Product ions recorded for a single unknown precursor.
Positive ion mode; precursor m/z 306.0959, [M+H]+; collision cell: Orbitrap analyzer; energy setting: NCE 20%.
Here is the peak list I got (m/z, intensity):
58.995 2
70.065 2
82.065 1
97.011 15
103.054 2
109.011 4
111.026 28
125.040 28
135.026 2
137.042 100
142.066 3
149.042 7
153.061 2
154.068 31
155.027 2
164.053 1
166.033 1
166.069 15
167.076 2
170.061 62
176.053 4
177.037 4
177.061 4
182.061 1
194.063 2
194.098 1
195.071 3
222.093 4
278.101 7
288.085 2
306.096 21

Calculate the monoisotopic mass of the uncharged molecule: 305.0886
Formula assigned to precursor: C16H17FNO2S+
Note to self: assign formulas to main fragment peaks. 170.061 C8H9FNO2+; 154.068 C8H12NS+; 137.042 C8H9S+
Label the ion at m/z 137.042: C8H9S+
Assign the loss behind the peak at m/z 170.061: C8H8S
Best-fit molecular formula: C16H16FNO2S
From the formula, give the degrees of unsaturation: 9
List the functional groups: amide, benzene ring, thiophene, aryl fluoride
Top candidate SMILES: O=C(COc1ccccc1F)NCC1(c2cccs2)CC1
